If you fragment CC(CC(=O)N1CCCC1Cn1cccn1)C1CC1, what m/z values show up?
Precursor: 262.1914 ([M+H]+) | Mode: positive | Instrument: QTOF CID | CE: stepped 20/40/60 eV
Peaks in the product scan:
69.0700=37, 84.0809=461, 111.0808=25, 126.0917=128, 138.0914=31, 152.1190=267, 194.1548=1000, 262.1921=421
CCS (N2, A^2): 161.1
